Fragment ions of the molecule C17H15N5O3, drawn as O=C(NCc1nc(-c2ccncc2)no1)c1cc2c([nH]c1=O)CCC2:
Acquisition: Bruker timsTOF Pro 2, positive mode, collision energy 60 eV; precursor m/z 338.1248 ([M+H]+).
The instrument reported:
(77.0353 : 6), (79.0545 : 6), (105.0448 : 100) <C6H5N2+>, (106.0277 : 3) <C6H4NO+>, (121.0374 : 4), (148.0524 : 5) <C7H6N3O+>, (162.0547 : 24) <C9H8NO2+>, (177.0779 : 6) <C8H9N4O+>
